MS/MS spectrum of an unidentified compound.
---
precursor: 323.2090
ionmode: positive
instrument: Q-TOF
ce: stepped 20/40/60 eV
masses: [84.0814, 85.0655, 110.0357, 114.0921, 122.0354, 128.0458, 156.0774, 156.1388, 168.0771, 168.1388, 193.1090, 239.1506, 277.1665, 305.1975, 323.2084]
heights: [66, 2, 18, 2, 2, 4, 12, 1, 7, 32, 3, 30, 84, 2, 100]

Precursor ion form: [M+H]+. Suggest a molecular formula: C16H26N4O3. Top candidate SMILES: CCCCC(=O)N1CCC(n2[nH]cc(C(=O)OCC)c2=N)CC1.
